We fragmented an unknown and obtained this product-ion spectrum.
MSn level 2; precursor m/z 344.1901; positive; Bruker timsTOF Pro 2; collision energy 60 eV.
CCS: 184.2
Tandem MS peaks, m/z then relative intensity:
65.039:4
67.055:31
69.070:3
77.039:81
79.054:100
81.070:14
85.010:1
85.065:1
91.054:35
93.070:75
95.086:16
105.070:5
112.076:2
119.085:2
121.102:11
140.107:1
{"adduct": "[M+H]+", "formula": "C17H29NO4S", "smiles": "S1(=O)(=O)CCC(C(=O)N(C)C2CC(OCC)C23CCCCC3)C1"}
